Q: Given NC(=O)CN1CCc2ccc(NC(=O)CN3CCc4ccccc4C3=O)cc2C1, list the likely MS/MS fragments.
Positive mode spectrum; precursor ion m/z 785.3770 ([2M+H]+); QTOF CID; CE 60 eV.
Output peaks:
160.076|95[C10H10NO+] 188.071|100[C11H10NO2+] 206.130|10[C11H16N3O+] 348.171|10[C21H22N3O2+]
